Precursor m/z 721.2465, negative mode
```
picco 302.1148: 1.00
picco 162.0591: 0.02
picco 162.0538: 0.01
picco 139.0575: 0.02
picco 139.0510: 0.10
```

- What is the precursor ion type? [2M-H]-
- Chemical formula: C17H19N3O6
- What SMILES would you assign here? CCN1C(=O)C2CN(C(=O)c3ccc(OCC(=O)O)cc3)CCN2C1=O
- Instrument: Bruker timsTOF Pro 2
- CE: 60 eV
- CCS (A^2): 262.0
